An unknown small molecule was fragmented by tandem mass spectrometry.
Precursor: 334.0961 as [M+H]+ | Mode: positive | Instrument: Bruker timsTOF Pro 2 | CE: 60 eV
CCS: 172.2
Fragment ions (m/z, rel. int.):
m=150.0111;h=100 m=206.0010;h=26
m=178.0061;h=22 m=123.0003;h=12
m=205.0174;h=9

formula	C16H16ClN3O3
smiles	CC1C(=O)NCCCN1C(=O)c1coc(-c2ccccc2Cl)n1
name	(3S)-4-[2-(2-chlorophenyl)-1,3-oxazole-4-carbonyl]-3-methyl-1,4-diazepan-2-one
